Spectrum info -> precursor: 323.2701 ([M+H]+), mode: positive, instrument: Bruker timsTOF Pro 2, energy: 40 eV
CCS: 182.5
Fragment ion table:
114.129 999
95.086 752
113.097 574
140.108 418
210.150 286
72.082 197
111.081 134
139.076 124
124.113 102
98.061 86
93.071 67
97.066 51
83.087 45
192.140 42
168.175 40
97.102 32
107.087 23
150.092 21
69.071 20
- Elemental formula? C19H34N2O2
- Label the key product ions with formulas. 114.129 C7H16N+; 113.097 C7H13O+; 95.086 C7H11+
- Determine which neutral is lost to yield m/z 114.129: C12H19NO2
- Propose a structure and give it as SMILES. O1CCC(C(=O)NCC(C)(C)N2CCCC(CC)C2)C1C(=C)C
